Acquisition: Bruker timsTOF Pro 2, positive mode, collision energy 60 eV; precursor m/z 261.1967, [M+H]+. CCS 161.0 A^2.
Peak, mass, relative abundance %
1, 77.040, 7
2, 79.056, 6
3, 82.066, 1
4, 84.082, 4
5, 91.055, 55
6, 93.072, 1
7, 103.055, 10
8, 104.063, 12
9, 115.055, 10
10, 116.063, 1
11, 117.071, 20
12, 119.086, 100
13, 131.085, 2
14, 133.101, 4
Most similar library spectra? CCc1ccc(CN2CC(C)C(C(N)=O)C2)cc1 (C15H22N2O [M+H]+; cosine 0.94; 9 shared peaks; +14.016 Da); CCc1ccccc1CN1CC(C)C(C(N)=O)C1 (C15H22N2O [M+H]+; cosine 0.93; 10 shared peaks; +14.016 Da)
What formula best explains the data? C16H24N2O
Which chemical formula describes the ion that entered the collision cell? C16H25N2O+
Fragment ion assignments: 119.086 C9H11+, 117.071 C9H9+, 91.055 C7H7+
double_bond_equivalents: 6
Give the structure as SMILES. Cc1ccc(CCC(=O)N2CCC(N)CC2)c(C)c1
